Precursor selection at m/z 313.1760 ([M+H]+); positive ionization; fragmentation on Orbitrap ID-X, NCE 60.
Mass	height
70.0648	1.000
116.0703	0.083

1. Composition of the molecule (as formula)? C15H24N2O5
2. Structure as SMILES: CC(C)(C)OC(=O)N1CCCC1C(=O)N1CCCC1C(=O)O
3. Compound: Boc-Pro-Pro-OH
